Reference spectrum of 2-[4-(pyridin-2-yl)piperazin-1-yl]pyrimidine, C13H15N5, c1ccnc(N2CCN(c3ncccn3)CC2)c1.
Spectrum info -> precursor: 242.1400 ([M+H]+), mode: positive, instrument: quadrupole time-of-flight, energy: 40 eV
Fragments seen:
DOMINANT: m/z 78.0347 [C5H4N+] 121.0767 [C7H9N2+] 122.0722 [C6H8N3+]
INTERMEDIATE: m/z 79.0299 [C4H3N2+] 80.0506 [C5H6N+] 94.0657 95.0611 [C5H7N2+] 96.0566 [C4H6N3+] 119.0609 [C7H7N2+] 147.0925 [C9H11N2+] 148.0883 [C8H10N3+]
MINOR: m/z 81.0454 [C4H5N2+] 104.0499 [C7H6N+]
CCS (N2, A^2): 155.1
